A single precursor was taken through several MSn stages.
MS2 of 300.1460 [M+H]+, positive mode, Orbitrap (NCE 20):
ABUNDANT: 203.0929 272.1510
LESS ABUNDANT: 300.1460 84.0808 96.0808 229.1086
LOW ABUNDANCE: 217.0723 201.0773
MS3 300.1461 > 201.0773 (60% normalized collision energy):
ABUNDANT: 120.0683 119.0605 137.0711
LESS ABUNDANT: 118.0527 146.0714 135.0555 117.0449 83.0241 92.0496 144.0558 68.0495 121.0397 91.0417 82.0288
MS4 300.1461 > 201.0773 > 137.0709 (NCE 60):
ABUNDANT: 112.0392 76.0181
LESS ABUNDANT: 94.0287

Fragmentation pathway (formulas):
C15H18N5O2+ -(C5H9NO)-> C10H9N4O+ -(C3N2)-> C7H9N2O+
Formula: C15H17N5O2
Smiles: Cc1noc(-c2ccc(N3CCN(C4CC4)C(=O)C3)nc2)n1
